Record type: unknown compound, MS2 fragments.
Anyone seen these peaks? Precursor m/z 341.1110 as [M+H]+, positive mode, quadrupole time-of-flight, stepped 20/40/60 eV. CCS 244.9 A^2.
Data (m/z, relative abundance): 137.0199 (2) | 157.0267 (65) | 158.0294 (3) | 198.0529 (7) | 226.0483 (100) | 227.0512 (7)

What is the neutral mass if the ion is [M+H]+? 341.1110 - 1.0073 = 340.1037 Da.
Of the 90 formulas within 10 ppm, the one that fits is C16H15F3N2O3 (+0.7 ppm, RDBE 9).
How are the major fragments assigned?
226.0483 C11H7F3NO+, loss of C5H9NO2
198.0529 C10H7F3N+, loss of C6H9NO3
Structural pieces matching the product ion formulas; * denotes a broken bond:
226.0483 *C(=O)c1cc2cc(C(F)(F)F)ccc2n1C
198.0529 *c1cc2cc(C(F)(F)F)ccc2n1C
The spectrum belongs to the C16H15F3N2O3 compound Cn1c(C(=O)N(CC(=O)O)C2CC2)cc2cc(C(F)(F)F)ccc21.
